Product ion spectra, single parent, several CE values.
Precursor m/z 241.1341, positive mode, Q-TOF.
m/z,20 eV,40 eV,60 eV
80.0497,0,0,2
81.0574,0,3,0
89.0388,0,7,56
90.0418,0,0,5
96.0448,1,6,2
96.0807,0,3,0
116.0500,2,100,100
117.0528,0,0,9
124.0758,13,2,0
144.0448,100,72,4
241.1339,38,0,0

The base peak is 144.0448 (C9H6NO+) when the collision energy is low and 116.0500 (C8H6N+) when it is high.
{"adduct": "[M+H-CH3OH]+", "fragments": "144.0448 C9H6NO+, 124.0758 C7H10NO+, 116.0500 C8H6N+", "formula": "C16H20N2O2", "smiles": "COC1(C)CCCN(C(=O)c2ccc3[nH]ccc3c2)C1"}
